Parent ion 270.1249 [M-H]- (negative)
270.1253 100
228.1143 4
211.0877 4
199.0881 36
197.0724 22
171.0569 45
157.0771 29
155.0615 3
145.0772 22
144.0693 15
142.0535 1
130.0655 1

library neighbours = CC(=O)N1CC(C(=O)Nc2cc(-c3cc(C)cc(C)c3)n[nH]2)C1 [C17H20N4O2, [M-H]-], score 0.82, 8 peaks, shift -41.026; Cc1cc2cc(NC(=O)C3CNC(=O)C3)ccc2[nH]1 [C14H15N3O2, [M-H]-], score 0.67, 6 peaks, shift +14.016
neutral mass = 271.1321
candidate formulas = C15H17N3O2 (+0.4 ppm), C10H17F4N3O (+5.2 ppm), C8H22FN5S2 (+7.8 ppm), C9H19F2N3O4 (-8.1 ppm), C10H23FNO4P (-9.9 ppm); 20 CHNOPSFCl formulas within 10 ppm
formula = C15H17N3O2
fragments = 199.0881 C12H11N2O-; 171.0569 C10H7N2O-; 157.0771 C10H9N2-
smiles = CC(=O)N1CC(C(=O)Nc2ccc3[nH]c(C)cc3c2)C1
instrument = Bruker timsTOF Pro 2
collision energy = 20/40/60 eV combined
ccs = 168.2
